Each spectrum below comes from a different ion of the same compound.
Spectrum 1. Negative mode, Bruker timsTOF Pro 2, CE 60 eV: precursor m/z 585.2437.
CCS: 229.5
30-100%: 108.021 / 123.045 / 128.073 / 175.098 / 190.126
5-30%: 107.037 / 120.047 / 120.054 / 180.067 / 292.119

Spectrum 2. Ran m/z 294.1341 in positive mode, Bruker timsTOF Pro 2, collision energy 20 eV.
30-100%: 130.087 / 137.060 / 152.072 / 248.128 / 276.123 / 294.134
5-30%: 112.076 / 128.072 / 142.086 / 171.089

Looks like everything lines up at 293.1255 from 585.2437 as [2M-H]-; 293.1268 from 294.1341 as [M+H]+ neutral.
Formula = C15H19NO5
Fragments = from the [M+H]+ precursor, 276.123 C15H18NO4+, 248.128 C14H18NO3+, 152.072 C8H10NO2+, 137.060 C8H9O2+, 130.087 C6H12NO2+
Smiles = COc1ccc(OCC(=O)N2CCCC(C(=O)O)C2)cc1
